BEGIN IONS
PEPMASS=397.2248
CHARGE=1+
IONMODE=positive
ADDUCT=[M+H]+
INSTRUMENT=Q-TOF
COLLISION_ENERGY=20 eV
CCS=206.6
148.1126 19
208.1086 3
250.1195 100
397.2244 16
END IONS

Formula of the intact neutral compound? C22H28N4O3. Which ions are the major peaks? 250.1195 C12H16N3O3+; 148.1126 C10H14N+. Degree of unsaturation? 11. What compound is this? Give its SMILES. O=C(CCc1c(C)nc(N2CCOCC2)[nH]c1=O)N1Cc2ccccc2CC1C.
